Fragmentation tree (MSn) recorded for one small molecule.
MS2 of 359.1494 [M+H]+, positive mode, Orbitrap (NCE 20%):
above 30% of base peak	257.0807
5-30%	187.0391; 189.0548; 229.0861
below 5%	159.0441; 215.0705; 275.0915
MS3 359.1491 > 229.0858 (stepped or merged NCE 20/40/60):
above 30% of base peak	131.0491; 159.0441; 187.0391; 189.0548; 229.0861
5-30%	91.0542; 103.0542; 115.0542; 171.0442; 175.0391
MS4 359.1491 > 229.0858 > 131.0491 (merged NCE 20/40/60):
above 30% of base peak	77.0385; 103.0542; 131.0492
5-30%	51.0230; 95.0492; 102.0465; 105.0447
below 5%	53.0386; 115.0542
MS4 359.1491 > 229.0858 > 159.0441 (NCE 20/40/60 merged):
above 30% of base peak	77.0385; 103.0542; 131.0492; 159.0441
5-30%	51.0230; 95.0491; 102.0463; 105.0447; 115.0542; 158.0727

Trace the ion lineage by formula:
C20H23O6+ -(C6H10O3)-> C14H13O3+ -(C5H6O2)-> C9H7O+
C20H23O6+ -(C6H10O3)-> C14H13O3+ -(C4H6O)-> C10H7O2+
Formula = C20H22O6
Class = Phenylpropanoids and polyketides / Coumarins and derivatives
Smiles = C=C1COC(c2c(OC)ccc3ccc(=O)oc23)C1OC(=O)CC(C)C
